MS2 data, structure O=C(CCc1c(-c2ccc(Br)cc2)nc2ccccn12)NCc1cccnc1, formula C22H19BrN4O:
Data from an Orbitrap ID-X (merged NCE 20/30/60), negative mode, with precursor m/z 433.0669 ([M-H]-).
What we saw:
78.9180 100
161.0711 6
299.0168 16
324.9961 19
433.0648 15
